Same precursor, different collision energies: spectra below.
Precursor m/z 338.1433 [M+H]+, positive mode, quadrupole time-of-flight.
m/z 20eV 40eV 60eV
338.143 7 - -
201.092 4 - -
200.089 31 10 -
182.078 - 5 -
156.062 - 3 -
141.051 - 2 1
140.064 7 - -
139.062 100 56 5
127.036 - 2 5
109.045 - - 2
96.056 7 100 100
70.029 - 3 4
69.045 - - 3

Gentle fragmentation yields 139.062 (C5H7N4O+) as the main ion, while stronger fragmentation makes 96.056 (C4H6N3+) the main ion.
1. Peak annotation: 200.089 C10H12F2NO+; 139.062 C5H7N4O+; 96.056 C4H6N3+
2. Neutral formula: C15H17F2N5O2
3. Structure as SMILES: Cn1ncnc1CNC(=O)N1CCOC(c2ccc(F)c(F)c2)C1
